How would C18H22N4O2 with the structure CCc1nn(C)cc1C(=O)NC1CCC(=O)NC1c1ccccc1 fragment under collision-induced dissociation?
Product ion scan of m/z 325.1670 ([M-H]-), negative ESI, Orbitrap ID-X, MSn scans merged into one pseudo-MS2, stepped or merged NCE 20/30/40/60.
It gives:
peak_mz      abundance
41.003       6.7
41.998       60.1
52.019       10.2
54.035       11.1
69.035       4.5
81.022       7.0
82.030       6.1
109.077      45.7
152.082      51.7
172.077      100.0
174.023      3.4
174.103      3.1
176.082      3.4
192.114      83.3
325.168      99.8
